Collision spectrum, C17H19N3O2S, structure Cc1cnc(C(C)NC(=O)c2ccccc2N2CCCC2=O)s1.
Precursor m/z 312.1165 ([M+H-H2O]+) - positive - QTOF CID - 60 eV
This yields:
70.9947 0.046, 73.0106 0.092, 90.0336 0.156, 92.0497 0.156, 99.0026 0.066, 115.0532 0.060, 120.0453 0.077, 126.0362 0.053, 129.0426 0.030, 132.0811 0.072, 142.0650 0.048, 144.0439 0.079, 144.0853 0.067, 168.0671 0.055, 169.0772 0.057, 170.0594 0.089, 187.0853 1.000
Collision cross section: 168.2
